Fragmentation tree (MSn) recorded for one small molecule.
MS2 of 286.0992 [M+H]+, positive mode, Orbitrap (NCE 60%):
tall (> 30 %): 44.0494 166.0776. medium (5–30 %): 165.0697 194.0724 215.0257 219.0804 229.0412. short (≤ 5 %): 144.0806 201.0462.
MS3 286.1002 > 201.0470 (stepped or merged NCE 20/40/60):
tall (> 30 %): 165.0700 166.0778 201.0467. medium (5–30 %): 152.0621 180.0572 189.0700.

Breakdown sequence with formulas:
C17H17ClNO+ -(C4H7NO)-> C13H10Cl+
Formula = C17H16ClNO
Name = Asenapine
Smiles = O1c2ccccc2C2CN(C)CC2c2cc(Cl)ccc21
